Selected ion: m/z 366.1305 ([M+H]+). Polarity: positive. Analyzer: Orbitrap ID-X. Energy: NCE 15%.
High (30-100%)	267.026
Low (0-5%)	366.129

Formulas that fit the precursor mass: C17H23N3O2S2 (+0.1 ppm), C17H15N7O3 (-1.1 ppm), C12H18F3N7OS (-3.7 ppm), C12H23F3NO6P (+4.7 ppm); 54 CHNOPSFCl formulas within 5 ppm. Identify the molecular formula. C17H23N3O2S2. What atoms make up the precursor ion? C17H24N3O2S2+. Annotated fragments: 267.026 C11H11N2O2S2+. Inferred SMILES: Cc1sc2nc(SCC(=O)N3CCCCCC3)n(C)c(=O)c2c1C. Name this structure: 2-{[2-(azepan-1-yl)-2-oxoethyl]sulfanyl}-3,5,6-trimethyl-3H,4H-thieno[2,3-d]pyrimidin-4-one.
